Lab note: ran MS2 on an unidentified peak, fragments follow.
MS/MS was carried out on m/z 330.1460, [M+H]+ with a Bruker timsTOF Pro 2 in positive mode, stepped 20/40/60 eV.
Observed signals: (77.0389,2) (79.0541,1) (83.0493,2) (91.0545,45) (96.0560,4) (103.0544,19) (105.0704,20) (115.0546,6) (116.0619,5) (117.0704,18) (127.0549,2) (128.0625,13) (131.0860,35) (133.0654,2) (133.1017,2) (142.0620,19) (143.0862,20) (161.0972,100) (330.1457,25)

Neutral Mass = 329.1376
Precursor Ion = C17H20N3O4+
Fragments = 161.0972 C11H13O+, 143.0862 C11H11+, 142.0620 C5H8N3O2+, 131.0860 C10H11+, 117.0704 C9H9+, 105.0704 C8H9+, 103.0544 C8H7+, 91.0545 C7H7+
Formula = C17H19N3O4
Rdbe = 10
Groups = carboxylic acid, amide, benzene ring, pyrazole
Smiles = O=C(O)Cn1ccc(NC(=O)C2(c3ccccc3)CCOCC2)n1
